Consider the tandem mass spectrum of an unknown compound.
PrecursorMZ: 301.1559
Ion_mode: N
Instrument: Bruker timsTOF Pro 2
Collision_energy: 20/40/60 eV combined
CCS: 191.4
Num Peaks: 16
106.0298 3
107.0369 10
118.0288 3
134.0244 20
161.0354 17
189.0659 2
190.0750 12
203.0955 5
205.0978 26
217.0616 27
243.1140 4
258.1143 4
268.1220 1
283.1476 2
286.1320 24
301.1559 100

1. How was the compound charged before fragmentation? [M-H]-
2. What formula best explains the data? C17H22N2O3
3. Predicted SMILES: COc1ccc(NC(=O)C2CCCC2)c(C(=O)NC2CC2)c1
4. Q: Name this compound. 2-cyclopentaneamido-N-cyclopropyl-5-methoxybenzamide
